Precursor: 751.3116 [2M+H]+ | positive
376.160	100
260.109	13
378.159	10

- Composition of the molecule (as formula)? C21H21N5S
- Annotated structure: Cc1ccc(-n2c(SCc3cccc(C#N)c3)nnc2N2CCCC2)cc1
- MS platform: Bruker timsTOF Pro 2
- CE: stepped 20/40/60 eV
- Collision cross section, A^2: 273.0
